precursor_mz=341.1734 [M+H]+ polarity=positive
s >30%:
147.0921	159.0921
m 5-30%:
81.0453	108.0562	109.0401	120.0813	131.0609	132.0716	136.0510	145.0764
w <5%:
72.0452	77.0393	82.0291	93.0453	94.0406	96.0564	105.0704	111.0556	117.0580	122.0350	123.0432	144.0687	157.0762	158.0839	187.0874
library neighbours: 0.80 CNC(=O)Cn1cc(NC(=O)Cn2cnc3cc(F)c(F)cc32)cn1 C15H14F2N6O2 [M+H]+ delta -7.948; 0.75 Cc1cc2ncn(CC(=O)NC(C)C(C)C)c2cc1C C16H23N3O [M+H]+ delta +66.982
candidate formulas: C15H33O2PS2 (+0.5 ppm), C12H23F3N6S (+1.2 ppm), C17H20N6O2 (+4.0 ppm), C12H21ClN10 (+6.5 ppm), C22H20N4 (-7.9 ppm); 46 CHNOPSFCl formulas within 10 ppm
formula: C17H20N6O2
groups: amide; benzene ring; imidazole; pyrazole
smiles: CNC(=O)Cn1cc(NC(=O)Cn2cnc3cc(C)c(C)cc32)cn1
instrument: Bruker timsTOF Pro 2
collision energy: 60 eV
ccs: 179.6
